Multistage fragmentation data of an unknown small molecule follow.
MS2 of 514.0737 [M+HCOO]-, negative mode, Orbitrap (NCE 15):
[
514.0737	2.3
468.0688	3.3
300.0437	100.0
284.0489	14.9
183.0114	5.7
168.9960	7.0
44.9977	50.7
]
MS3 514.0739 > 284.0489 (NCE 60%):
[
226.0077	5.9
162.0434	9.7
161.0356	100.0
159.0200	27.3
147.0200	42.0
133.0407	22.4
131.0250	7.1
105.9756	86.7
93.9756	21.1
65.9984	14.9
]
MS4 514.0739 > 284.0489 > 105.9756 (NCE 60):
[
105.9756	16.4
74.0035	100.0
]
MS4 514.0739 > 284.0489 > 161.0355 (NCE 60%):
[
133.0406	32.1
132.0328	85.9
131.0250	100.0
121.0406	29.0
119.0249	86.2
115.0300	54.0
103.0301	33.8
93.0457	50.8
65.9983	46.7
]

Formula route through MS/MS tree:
C23H20N3O7S2- -(C9H10O5S)-> C14H10N3O2S- -(C9H10N2O2)-> C5NS-
C23H20N3O7S2- -(C9H10O5S)-> C14H10N3O2S- -(C6H5NS)-> C8H5N2O2-
Write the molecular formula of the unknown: C22H19N3O5S2
Compound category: Organoheterocyclic compounds / Benzimidazoles
Output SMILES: COc1cc2ncn(-c3cc(OCc4ccccc4S(C)(=O)=O)c(C#N)s3)c2cc1OC
